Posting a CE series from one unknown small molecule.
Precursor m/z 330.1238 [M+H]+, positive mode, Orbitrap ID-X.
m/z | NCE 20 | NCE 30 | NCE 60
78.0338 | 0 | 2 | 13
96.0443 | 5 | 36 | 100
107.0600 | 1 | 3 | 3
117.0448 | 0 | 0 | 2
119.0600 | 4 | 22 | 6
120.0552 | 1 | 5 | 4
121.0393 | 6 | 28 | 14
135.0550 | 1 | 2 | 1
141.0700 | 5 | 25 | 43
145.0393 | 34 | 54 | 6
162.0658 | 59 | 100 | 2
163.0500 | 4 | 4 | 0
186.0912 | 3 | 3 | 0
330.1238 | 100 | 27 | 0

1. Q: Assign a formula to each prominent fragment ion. 162.0658 C8H8N3O+; 145.0393 C8H5N2O+; 141.0700 C11H9+; 119.0600 C7H7N2+; 78.0338 C5H4N+
2. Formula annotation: C20H15N3O2
3. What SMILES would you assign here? O=C(Cc1cccc2ccccc12)Nc1cc(-c2ccccn2)no1
4. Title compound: 2-(NAPHTHALEN-1-YL)-N-[3-(PYRIDIN-2-YL)-1,2-OXAZOL-5-YL]ACETAMIDE
